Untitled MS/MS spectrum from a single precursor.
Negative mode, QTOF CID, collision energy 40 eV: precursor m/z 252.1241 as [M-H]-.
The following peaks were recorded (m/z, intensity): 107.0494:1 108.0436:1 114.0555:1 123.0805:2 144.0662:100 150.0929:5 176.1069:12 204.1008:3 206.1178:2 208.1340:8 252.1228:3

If [M-H]- is correct, the neutral compound is 252.1241 + 1.0073 = 253.1314 Da.
Of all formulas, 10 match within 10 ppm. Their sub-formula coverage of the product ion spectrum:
C13H19NO4 -0.1 ppm, 100%
C8H20ClN5O2 +3.3 ppm, 96%
C7H20N5O3P +4.0 ppm, 99%
C10H20FNO5 -4.6 ppm, 96%
Fragments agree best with C13H19NO4, which has 5 rings plus double bonds and a -0.1 ppm error.
Here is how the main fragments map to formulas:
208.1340 C12H18NO2-, loss of carbon dioxide (CO2)
204.1008 C12H14NO2-, loss of CH4O2
176.1069 C11H14NO-, loss of C2H4O3
150.0929 C9H12NO-, loss of C4H6O3
144.0662 C6H10NO3-, loss of C7H8O
Our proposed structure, O=C(NC1(C(=O)O)CCOCC1)C1CC=CCC1, matches the formula C13H19NO4.
